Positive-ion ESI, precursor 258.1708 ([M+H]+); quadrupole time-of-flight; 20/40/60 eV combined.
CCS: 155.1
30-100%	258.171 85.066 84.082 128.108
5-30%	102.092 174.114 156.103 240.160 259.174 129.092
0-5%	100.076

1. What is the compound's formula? C13H23NO4
2. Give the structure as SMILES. O1CCCC1COC(C)C(=O)N1CCCC1CO
